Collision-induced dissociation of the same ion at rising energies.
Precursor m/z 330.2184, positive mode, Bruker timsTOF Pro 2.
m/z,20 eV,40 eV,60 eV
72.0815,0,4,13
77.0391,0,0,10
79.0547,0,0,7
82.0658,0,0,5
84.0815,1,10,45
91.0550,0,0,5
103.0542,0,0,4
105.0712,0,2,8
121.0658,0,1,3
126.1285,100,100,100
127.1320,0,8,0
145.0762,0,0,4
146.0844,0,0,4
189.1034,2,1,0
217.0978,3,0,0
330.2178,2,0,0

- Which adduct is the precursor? [M+H]+
- MolecularFormula: C19H27N3O2
- SMILES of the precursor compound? Cc1cc(C)cc(OCc2noc(CN(C(C)C)C3CCC3)n2)c1
